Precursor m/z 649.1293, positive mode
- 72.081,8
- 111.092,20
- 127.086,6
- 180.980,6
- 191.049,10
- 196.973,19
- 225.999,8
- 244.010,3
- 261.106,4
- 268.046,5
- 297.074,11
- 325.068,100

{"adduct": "[2M+H]+", "neutral_mass": "324.0602", "formula": "C14H16N2O3S2", "smiles": "CC1(C)CNC(=O)CN1S(=O)(=O)c1csc2ccccc12", "instrument": "Bruker timsTOF Pro 2", "collision_energy": "40 eV", "ccs": "241.4"}
